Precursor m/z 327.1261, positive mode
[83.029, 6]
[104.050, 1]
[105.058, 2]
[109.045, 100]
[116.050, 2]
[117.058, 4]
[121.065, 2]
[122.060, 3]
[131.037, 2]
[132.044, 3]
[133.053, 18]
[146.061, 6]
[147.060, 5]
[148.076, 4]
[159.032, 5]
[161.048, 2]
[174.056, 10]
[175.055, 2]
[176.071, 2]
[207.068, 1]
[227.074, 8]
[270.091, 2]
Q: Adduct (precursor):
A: [M+H]+
Q: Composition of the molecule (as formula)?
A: C17H15FN4O2
Q: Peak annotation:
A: 109.045 C7H6F+
Q: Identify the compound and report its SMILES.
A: COc1ccc(-n2cc(C(=O)NCc3ccccc3F)nn2)cc1
Q: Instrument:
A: Bruker timsTOF Pro 2
Q: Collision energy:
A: 40 eV
Q: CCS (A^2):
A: 181.9
